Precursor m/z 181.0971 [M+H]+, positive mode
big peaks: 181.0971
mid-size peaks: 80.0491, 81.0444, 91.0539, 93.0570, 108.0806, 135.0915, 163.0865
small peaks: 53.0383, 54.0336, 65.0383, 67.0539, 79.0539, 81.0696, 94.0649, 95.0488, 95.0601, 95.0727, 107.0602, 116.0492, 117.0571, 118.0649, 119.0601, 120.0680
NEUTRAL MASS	180.0899
FORMULA	C9H12N2O2
SMILES	O=C(O)c1n[nH]c2c1CCCCC2
INSTRUMENT	Orbitrap ID-X
COLLISION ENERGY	NCE 20/45/60 merged
